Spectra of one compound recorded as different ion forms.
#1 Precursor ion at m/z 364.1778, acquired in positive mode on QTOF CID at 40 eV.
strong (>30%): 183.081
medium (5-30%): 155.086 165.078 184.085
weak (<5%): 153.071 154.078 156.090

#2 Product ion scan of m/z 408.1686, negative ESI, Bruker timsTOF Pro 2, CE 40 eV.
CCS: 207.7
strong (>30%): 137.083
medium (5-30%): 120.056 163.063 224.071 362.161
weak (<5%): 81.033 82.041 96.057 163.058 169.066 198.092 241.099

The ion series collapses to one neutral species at 363.1705 from 364.1778 as [M+H]+, 363.1704 from 408.1686 as [M+HCOO]-.
Formula	C20H21N5O2
Fragments	from the [M+H]+ precursor, 183.081 C13H11O+, 165.078 C7H9N4O+, 155.086 C12H11+, 153.071 C12H9+
Smiles	C(=O)(NCc1ccc(Oc2ccccc2)cc1)NC1CCc2ncnn2C1
